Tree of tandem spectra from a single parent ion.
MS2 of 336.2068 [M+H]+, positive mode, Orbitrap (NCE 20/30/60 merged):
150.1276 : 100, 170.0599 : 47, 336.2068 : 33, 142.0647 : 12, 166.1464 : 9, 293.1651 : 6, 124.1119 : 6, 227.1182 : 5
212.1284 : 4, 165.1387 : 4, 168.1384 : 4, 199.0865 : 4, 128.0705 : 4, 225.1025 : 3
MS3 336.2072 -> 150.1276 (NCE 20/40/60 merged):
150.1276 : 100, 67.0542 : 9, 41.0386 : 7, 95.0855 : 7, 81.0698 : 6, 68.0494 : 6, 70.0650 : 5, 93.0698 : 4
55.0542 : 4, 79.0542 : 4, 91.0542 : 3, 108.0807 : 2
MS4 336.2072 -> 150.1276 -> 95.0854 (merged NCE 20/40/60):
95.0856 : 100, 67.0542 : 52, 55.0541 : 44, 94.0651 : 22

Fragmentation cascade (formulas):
C21H26N3O+ -(C11H10N2O)-> C10H16N+ -(C3H5N)-> C7H11+
formula: C21H25N3O
smiles: Cc1ccnc2ccc(C(=O)N3CC(N4CC5CCCC5C4)C3)cc12
